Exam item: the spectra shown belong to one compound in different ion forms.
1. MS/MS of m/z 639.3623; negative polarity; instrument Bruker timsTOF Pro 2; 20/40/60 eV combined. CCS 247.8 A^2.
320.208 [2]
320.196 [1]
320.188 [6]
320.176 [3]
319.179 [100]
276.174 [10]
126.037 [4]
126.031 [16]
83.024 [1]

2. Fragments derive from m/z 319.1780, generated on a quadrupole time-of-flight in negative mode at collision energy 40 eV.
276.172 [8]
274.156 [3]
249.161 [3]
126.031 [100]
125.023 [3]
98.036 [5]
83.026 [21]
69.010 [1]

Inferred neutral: 320.1848 from 639.3623 as [2M-H]-; 320.1853 from 319.1780 as [M-H]-
formula: C16H24N4O3
fragments: from the [2M-H]- precursor, 319.179 C16H23N4O3-, 126.031 C4H4N3O2-
smiles: Nc1c(C(=O)NC(C2CCCC2)C2CCCC2)[nH]c(=O)[nH]c1=O
name: 5-amino-N-(dicyclopentylmethyl)-2,6-dioxo-1,2,3,6-tetrahydropyrimidine-4-carboxamide
